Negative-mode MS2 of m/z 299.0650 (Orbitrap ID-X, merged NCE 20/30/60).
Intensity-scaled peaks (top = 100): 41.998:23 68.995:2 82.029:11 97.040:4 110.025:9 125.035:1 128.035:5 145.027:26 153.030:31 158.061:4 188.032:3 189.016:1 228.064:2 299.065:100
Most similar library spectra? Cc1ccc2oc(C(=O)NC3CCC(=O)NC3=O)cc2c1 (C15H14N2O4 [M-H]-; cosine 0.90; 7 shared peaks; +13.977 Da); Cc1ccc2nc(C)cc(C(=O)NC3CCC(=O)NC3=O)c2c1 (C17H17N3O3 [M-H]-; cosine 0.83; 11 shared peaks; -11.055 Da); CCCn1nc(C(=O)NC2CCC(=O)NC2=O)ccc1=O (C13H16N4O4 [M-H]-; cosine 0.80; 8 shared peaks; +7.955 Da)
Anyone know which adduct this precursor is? [M-H]-
Composition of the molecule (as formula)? C13H11F3N2O3
Which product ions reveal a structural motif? 41.998 = cyanate
Canonical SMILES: O=C1CCC(NC(=O)c2ccccc2C(F)(F)F)C(=O)N1
